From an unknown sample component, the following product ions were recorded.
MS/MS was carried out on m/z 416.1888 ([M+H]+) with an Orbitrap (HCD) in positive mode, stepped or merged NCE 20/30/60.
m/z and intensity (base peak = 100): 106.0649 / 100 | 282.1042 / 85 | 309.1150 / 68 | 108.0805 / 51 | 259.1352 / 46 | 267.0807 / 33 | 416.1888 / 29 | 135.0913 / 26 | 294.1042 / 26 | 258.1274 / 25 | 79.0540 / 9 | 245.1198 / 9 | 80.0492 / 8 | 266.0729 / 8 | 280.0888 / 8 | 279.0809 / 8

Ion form [M+H]+; neutral M computed as 416.1888 - 1.0073 = 415.1815.
Accurate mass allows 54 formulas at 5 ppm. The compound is C26H26ClN3 (0.0 ppm, 15 rings plus double bonds).
Annotated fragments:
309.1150 C19H18ClN2+, loss of C7H9N
282.1042 C18H17ClN+, loss of C8H10N2
259.1352 C19H17N+, loss of C7H10ClN2
108.0805 C7H10N+, loss of C19H17ClN2
106.0649 C7H8N+, loss of C19H19ClN2
Which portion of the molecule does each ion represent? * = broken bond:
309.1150 *N1CCC(=C2c3ccc(Cl)cc3CCc3cccnc32)CC1
108.0805 *Cc1cncc(C)c1
106.0649 *Cc1cncc(C)c1
So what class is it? Organoheterocyclic compounds > Benzocycloheptapyridines
Best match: Rupatadine (C26H26ClN3), SMILES c12cccnc1C(=C1CCN(Cc3cncc(C)c3)CC1)c1ccc(Cl)cc1CC2
